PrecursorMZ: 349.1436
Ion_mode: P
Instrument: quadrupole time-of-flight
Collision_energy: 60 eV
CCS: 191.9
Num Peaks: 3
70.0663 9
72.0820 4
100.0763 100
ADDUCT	[M+H]+
FORMULA	C17H21ClN4O2
FRAGMENTS	100.0763 C5H10NO+; 72.0820 C4H10N+; 70.0663 C4H8N+
GROUPS	amide, tertiary amine, aniline nitrogen, nitrile, benzene ring, piperazine, morpholine
SMILES	N#Cc1ccc(N2CCN(C(=O)CN3CCOCC3)CC2)c(Cl)c1
